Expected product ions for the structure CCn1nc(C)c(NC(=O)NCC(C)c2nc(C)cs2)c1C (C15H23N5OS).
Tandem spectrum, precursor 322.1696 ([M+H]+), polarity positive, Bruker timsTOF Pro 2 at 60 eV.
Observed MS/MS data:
abundant (>30%): m/z 140.053 [C7H10NS+], 128.053 [C6H10NS+], 113.030 [C5H7NS+], 126.037 [C6H8NS+], 138.067 [C6H8N3O+]
less abundant (5-30%): m/z 73.011, 112.022 [C5H6NS+], 127.045 [C6H9NS+], 166.098 [C8H12N3O+], 95.061 [C5H7N2+], 100.021 [C4H6NS+], 142.050, 69.045 [C3H5N2+], 68.050 [C4H6N+]
low abundance (<5%): m/z 111.079, 138.104
Collision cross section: 178.3
